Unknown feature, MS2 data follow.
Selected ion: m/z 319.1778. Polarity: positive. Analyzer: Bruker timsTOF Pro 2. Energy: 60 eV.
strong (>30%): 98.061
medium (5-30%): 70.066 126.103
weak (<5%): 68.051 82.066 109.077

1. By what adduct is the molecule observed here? [M+H]+
2. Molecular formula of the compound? C16H22N4O3
3. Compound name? 5-[4-(5-cyclopropyl-1,2,4-oxadiazol-3-yl)piperidine-1-carbonyl]-1-methylpyrrolidin-2-one
4. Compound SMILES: CN1C(=O)CCC1C(=O)N1CCC(c2noc(C3CC3)n2)CC1
